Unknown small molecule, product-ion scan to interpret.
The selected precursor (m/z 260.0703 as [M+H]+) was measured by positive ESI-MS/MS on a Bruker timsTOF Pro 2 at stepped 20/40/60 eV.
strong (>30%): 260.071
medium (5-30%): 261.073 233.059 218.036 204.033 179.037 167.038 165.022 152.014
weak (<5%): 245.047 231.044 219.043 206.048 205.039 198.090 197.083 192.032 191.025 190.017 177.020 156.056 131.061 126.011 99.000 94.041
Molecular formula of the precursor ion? C12H11ClN5+
Formula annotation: C12H10ClN5
Present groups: benzene ring, imidazole, aryl chloride
Structure, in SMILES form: Cn1c(-c2nccnc2N)nc2cc(Cl)ccc21
